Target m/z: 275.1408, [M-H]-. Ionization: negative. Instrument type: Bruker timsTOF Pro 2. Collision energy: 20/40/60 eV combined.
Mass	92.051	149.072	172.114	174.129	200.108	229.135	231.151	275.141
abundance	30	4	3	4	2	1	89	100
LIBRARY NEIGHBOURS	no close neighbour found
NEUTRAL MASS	276.1474
FORMULA	C15H20N2O3
PRECURSOR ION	C15H19N2O3-
SMILES	C(=O)(NCC(=O)O)c1ccccc1NC1CCCCC1
